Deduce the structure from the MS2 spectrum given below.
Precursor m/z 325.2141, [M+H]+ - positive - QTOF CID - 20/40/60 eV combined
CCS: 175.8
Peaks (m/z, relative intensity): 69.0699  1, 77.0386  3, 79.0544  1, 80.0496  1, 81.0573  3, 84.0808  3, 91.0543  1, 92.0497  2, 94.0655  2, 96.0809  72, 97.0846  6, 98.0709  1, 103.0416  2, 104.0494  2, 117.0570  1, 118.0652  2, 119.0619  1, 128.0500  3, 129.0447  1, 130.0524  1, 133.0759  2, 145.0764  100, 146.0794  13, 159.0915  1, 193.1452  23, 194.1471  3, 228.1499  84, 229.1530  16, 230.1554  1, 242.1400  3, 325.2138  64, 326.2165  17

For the [M+H]+ case the neutral comes to 325.2141 - 1.0073 = 324.2068 Da.
Mass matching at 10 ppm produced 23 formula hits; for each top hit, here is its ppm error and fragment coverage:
C15H25FN6O -1.7 ppm, 62%
C18H24N6 +1.8 ppm, 84%
C15H28N6S -8.6 ppm, 61%
Fragment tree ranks C18H24N6 first (+1.8 ppm, RDBE 10).
Fragment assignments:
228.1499 C14H18N3+, loss of C4H7N3
193.1452 C10H17N4+, loss of C8H8N2
145.0764 C9H9N2+, loss of C9H16N4
128.0500 C9H6N+, loss of C9H19N5
96.0809 C6H10N+, loss of C12H15N5
77.0386 C6H5+, loss of C12H20N6; phenyl
Product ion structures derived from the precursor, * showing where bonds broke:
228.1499 *CC1CCCN1Cc1nc2ccccc2n1C
193.1452 *CN1CCCC1Cn1nc(C)nc1C
145.0764 *Cc1nc2ccccc2n1C
96.0809 *CC1CCCN1C*
Conclusion: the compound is Cc1nc(C)n(CC2CCCN2Cc2nc3ccccc3n2C)n1, formula C18H24N6.
